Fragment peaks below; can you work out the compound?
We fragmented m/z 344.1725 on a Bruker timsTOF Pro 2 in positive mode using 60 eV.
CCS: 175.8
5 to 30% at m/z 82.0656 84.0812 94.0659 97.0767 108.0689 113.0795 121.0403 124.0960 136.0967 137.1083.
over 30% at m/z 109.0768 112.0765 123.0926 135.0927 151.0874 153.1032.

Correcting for [M+H]+, the parent compound comes out at 344.1725 - 1.0073 = 343.1652 Da.
Got 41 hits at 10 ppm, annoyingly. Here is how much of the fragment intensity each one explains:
C14H22FN5O4 -1.0 ppm, 97%
C17H21N5O3 +2.3 ppm, 97%
C11H22N9O2P +5.3 ppm, 97%
C14H25N5O3S -7.5 ppm, 97%
Parsimony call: C17H21N5O3 (+2.3 ppm, RDBE 10) beats C14H22FN5O4, which covers the fragments equally but needs more heteroatom kinds.
Interpretation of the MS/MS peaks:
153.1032 C8H13N2O+, loss of C9H9N3O2
151.0874 C8H11N2O+, loss of C9H11N3O2
135.0927 C8H11N2+, loss of C9H11N3O3
123.0926 C7H11N2+, loss of C10H11N3O3
121.0403 C6H5N2O+, loss of C11H17N3O2
112.0765 C6H10NO+, loss of C11H12N4O2
109.0768 C6H9N2+, loss of C11H13N3O3
94.0659 C6H8N+, loss of C11H14N4O3
82.0656 C5H8N+, loss of C12H14N4O3
Assign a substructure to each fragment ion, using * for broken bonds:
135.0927 *CC(*)Cn1nc(C)cc1C
123.0926 *C(*)Cn1nc(C)cc1C
112.0765 *CC1CN(C*)CCO1
109.0768 *Cn1nc(C)cc1C
Assigned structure Cc1cc(C)n(CC2CN(Cc3nc(-c4ccoc4)no3)CCO2)n1; molecular formula C17H21N5O3.
